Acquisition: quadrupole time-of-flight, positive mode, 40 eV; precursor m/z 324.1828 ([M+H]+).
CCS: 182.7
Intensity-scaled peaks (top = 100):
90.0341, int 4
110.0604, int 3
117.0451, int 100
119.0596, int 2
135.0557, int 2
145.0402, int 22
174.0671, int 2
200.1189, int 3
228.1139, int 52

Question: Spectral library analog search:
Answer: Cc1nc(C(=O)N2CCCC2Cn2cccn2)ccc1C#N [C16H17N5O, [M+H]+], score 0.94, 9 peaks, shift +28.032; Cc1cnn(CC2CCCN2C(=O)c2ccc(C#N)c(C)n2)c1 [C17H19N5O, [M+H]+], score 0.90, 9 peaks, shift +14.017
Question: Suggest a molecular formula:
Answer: C18H21N5O
Question: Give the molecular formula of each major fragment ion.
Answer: 228.1139 C13H14N3O+; 145.0402 C8H5N2O+; 117.0451 C7H5N2+
Question: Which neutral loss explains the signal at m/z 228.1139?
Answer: C5H8N2
Question: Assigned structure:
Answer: Cc1cc(C)n(CC2CCCN2C(=O)c2ccc(C#N)c(C)n2)n1
